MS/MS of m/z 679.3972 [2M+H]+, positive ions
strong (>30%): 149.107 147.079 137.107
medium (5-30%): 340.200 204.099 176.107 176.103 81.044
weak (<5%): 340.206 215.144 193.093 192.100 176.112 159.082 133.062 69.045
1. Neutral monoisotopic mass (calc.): 339.1947
2. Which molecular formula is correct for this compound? C20H25N3O2
3. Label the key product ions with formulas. 176.107 C11H14NO+, 159.082 C11H11O+, 149.107 C9H13N2+, 147.079 C10H11O+, 137.107 C8H13N2+, 81.044 C4H5N2+, 69.045 C3H5N2+
4. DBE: 10
5. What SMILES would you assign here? COc1cccc2c1C(C(=O)NCc1cnn(CC3CCC3)c1)CC2
6. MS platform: Bruker timsTOF Pro 2
7. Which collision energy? 60 eV
8. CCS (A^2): 261.2
